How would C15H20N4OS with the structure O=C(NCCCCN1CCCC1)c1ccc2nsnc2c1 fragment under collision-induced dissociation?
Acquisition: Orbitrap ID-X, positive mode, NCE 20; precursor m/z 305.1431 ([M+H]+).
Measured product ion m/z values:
126.1282   0.03
162.9974   0.02
234.0710   0.09
305.1451   1.00
